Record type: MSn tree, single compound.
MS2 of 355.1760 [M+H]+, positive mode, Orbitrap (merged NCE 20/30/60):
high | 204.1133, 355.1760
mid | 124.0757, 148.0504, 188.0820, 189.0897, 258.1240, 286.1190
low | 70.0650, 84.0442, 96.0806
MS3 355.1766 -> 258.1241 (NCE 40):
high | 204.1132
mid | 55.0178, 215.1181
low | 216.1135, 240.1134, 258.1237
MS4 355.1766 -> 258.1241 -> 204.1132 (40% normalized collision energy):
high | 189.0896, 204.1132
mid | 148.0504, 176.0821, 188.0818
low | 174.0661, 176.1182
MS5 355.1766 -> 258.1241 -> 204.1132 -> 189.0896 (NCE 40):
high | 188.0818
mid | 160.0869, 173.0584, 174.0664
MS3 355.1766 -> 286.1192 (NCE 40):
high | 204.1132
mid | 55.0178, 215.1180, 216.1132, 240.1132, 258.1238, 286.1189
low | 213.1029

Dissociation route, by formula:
C19H23N4O3+ -(C5H7NO)-> C14H16N3O2+ -(C3H2O)-> C11H14N3O+ -(CH3)-> C10H11N3O+
C19H23N4O3+ -(C4H7N)-> C15H16N3O3+
1. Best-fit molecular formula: C19H22N4O3
2. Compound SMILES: CC1CCCc2cc(-c3noc(C4CC(=O)N(C5CC5)C4)n3)c(=O)[nH]c21
